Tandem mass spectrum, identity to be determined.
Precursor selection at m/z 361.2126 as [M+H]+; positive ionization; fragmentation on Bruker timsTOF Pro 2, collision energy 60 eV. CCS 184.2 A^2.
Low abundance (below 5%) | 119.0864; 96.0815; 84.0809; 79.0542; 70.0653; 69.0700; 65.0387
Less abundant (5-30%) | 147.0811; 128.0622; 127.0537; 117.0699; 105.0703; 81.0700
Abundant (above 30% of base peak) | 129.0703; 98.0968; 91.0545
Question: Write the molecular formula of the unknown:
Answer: C20H28N2O4
Question: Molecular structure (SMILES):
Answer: C(CCC(=O)N1CCCC(N(CC(=O)O)C(C)=O)CC1)c1ccccc1
Question: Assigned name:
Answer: 2-{N-[1-(4-phenylbutanoyl)azepan-4-yl]acetamido}acetic acid
